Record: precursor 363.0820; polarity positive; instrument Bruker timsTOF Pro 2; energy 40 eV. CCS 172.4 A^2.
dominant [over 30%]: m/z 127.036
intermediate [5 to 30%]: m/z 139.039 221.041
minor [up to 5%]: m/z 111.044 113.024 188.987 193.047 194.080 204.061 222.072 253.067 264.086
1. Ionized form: [M+NH4]+
2. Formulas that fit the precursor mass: C14H13F2NO5S (-0.2 ppm), C12H13ClFN5O2S (+5.6 ppm), C20H6F3N3 (-9.3 ppm); 105 CHNOPSFCl formulas within 10 ppm
3. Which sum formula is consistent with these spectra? C14H13F2NO5S
4. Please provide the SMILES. COC(=O)c1ccc(S(=O)(=O)N(C)Cc2ccc(F)c(F)c2)o1
5. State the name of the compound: methyl 5-{[(3,4-difluorophenyl)methyl](methyl)sulfamoyl}furan-2-carboxylate
